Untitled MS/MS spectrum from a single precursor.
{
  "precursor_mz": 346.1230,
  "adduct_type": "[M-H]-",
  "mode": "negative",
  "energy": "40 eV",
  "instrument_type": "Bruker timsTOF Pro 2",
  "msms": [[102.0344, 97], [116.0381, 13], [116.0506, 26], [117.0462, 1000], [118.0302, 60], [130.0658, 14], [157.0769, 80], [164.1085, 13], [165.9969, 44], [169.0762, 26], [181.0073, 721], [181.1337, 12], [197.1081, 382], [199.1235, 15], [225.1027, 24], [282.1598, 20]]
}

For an [M-H]- ion, the uncharged species has mass 346.1230 + 1.0073 = 347.1303 Da.
Within 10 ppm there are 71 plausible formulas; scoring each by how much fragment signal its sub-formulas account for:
C17H21N3O3S -0.2 ppm, 100%
C11H22N7O2PS +2.7 ppm, 100%
C10H18FN9O2S +4.2 ppm, 100%
C15H26NO4PS -5.0 ppm, 100%
Rather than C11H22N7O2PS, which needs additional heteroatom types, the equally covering C17H21N3O3S is selected (-0.2 ppm, RDBE 9).
Breaking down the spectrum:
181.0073 C7H5N2O2S-, loss of C10H15NO
165.9969 C7H4NO2S-, loss of C10H16N2O
102.0344 C7H4N-, loss of C10H16N2O3S
Fragmentation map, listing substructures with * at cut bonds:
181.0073 *NS(=O)(=O)c1ccc(C#N)cc1
165.9969 *S(=O)(=O)c1ccc(C#N)cc1
102.0344 *c1ccc(C#N)cc1
Best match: C=CCNC(=O)C1(NS(=O)(=O)c2ccc(C#N)cc2)CCCCC1 [C17H21N3O3S]
